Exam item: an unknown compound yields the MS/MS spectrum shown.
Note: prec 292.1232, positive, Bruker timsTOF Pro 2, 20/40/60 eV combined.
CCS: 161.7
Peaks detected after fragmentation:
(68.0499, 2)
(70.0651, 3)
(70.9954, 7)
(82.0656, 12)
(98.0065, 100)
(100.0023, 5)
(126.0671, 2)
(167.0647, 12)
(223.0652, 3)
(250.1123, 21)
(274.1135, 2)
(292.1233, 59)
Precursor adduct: [M+H]+. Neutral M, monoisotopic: 291.1154. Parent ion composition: C13H18N5OS+. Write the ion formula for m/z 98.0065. C4H4NS+. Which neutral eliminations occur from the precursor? C2H2O (ketene) to 250.1123. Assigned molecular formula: C13H17N5OS. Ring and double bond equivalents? 8. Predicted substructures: amide, tertiary amine, pyrrolidine, pyrazole, thiazole. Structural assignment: CC(=O)Nc1ccn(C2CCN(Cc3cncs3)C2)n1.
